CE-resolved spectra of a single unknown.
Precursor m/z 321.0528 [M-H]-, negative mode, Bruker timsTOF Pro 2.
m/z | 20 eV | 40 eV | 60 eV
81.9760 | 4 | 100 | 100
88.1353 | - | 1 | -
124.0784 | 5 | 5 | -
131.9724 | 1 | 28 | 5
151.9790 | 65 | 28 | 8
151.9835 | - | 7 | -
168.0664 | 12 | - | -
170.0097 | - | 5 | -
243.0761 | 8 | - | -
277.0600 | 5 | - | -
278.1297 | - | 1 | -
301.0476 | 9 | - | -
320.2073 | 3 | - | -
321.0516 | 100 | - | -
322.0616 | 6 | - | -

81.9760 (C3NS-) becomes the base peak at high energy, while 321.0516 (C12H12F3N2O3S-) holds that role at low energy.
{"fragments": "151.9790 C4HF3NS-, 131.9724 C4F2NS-, 81.9760 C3NS-", "formula": "C12H13F3N2O3S", "smiles": "CCC(NC(=O)C1CC1C(=O)O)c1nc(C(F)(F)F)cs1", "name": "2-({1-[4-(trifluoromethyl)-1,3-thiazol-2-yl]propyl}carbamoyl)cyclopropane-1-carboxylic acid"}
